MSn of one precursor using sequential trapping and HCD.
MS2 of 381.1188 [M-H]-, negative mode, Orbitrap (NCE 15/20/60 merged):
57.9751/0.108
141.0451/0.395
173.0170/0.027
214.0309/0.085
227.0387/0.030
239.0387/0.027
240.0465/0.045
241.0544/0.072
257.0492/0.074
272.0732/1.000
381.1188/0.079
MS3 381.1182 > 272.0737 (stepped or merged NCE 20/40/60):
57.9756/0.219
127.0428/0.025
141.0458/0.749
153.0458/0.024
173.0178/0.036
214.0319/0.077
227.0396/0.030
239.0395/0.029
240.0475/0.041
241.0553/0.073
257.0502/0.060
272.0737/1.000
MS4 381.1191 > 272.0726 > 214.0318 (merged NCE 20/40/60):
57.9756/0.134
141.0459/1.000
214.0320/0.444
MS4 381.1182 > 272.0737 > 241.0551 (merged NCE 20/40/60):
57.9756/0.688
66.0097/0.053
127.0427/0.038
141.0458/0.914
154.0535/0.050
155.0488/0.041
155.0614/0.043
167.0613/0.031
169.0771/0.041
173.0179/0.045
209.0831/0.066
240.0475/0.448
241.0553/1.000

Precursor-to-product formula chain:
C20H18FN4OS- -(C7H6F)-> C13H12N4OS- -(C3H6O)-> C10H6N4S-
C20H18FN4OS- -(C7H6F)-> C13H12N4OS- -(CH3O)-> C12H9N4S-
Best-fit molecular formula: C20H19FN4OS
Deduced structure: Fc1ccccc1CSc1nnc(-c2c[nH]c3ccccc23)n1CCOC
